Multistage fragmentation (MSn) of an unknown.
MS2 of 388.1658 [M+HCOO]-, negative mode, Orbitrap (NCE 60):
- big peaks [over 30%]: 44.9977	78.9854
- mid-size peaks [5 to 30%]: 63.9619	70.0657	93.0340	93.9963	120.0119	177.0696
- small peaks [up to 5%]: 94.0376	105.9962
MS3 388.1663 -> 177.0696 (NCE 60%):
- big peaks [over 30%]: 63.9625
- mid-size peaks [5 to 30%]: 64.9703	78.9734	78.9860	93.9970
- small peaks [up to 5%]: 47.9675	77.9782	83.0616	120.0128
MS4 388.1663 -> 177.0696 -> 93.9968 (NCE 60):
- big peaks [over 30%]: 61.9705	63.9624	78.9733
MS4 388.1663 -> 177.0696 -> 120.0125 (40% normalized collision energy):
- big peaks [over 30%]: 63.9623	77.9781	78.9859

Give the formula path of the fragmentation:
C15H26N5O5S- -(C9H13N3O3)-> C6H13N2O2S- -(C5H9N)-> CH4NO2S-
C15H26N5O5S- -(C9H13N3O3)-> C6H13N2O2S- -(C3H7N)-> C3H6NO2S-
formula: C14H25N5O3S
smiles: CCn1nc(C)c(NC(=O)N2CCCN(S(C)(=O)=O)CC2)c1C
